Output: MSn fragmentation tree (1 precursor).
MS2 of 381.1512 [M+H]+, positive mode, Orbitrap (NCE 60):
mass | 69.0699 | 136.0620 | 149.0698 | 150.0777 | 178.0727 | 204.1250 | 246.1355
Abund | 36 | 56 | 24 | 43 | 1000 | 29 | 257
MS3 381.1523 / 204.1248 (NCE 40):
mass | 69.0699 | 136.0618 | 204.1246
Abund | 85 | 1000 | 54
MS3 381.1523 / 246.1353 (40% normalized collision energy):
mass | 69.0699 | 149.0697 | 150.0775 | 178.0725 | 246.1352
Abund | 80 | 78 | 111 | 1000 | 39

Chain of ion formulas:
C15H21N6O6+, minus C5H7NO6 gives C10H14N5+
C15H21N6O6+, minus C3H5NO5 gives C12H16N5O+
FORMULA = C15H20N6O6
SMILES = O=[N+]([O-])OCC1OC(n2cnc3c(NC4CCCC4)ncnc32)C(O)C1O
NAME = Trabodenoson
